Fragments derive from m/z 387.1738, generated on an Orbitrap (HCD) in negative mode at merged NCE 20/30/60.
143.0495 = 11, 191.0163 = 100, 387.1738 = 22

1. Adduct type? [M-H]-
2. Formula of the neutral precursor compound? C21H28N2O3S
3. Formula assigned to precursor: C21H27N2O3S-
4. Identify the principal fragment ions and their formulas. 191.0163 C10H7O2S-
5. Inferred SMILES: C1CC(CCCC)CCC1C(=O)NNS(=O)(=O)c1ccc2ccccc2c1
